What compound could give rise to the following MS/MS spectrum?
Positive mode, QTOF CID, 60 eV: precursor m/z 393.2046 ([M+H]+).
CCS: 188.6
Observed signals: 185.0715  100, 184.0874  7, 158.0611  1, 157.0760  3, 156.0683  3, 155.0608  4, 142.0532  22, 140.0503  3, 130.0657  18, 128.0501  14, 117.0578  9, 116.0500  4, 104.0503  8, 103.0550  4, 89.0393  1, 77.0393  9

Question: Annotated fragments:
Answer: 185.0715 C11H9N2O+, 142.0532 C9H6N2+, 128.0501 C9H6N+
Question: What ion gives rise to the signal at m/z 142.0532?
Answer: C9H6N2+
Question: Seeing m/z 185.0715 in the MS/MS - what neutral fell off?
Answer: C10H16N4O
Question: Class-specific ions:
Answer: 77.0393 = phenyl
Question: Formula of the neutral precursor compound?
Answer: C21H24N6O2
Question: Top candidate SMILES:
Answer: COc1cc(C)nc(N2CCN(C(=O)c3nn(-c4ccccc4)cc3C)CC2)n1
Question: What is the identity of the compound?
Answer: 4-methoxy-6-methyl-2-[4-(4-methyl-1-phenyl-1H-pyrazole-3-carbonyl)piperazin-1-yl]pyrimidine
